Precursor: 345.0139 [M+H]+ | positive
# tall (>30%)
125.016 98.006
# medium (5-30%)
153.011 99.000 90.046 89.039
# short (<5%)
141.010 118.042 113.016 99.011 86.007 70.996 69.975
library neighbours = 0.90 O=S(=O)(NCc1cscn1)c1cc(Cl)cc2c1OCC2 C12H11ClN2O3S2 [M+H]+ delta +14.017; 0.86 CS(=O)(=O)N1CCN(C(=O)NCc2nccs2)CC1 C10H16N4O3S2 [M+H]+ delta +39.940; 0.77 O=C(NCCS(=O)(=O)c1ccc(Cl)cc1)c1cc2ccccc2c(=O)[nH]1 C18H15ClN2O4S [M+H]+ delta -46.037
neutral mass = 344.0056
formula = C13H13ClN2O3S2
fragments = 153.011 C8H6ClO+; 125.016 C5H5N2S+; 99.000 C5H4Cl+; 98.006 C4H4NS+; 89.039 C7H5+
smiles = CN(Cc1nccs1)S(=O)(=O)c1cc(Cl)cc2c1OCC2
instrument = Bruker timsTOF Pro 2
collision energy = 60 eV
ccs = 173.8
